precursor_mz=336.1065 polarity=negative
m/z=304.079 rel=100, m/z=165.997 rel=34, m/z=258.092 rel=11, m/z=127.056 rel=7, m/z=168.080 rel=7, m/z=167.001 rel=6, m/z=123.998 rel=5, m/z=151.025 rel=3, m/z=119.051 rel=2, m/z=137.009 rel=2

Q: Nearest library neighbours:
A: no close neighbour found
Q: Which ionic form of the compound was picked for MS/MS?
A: [M-H]-
Q: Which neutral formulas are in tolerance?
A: C20H19NO2S (+0.4 ppm), C10H17F2N7O2S (+1.6 ppm), C13H24NO5PS (+7.4 ppm); 61 CHNOPSFCl formulas within 10 ppm
Q: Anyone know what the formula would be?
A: C20H19NO2S
Q: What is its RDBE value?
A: 12
Q: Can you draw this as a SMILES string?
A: CC(NC(=O)c1ccccc1S(C)=O)c1ccc2ccccc2c1
Q: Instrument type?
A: Bruker timsTOF Pro 2
Q: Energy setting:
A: 40 eV
Q: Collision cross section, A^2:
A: 195.8
